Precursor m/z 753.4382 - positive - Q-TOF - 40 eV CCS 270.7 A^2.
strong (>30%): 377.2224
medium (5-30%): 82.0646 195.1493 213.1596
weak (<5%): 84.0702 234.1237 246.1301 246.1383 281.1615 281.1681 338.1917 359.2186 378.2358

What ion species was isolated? [2M+H]+. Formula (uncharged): C21H29FN2O3. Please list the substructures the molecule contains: amide, alcohol, benzene ring, pyrrolidine, aryl fluoride. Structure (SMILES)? CC(CC(=O)N1CCC(O)(CNC(=O)CC2(C)CC2)C1)c1cccc(F)c1.
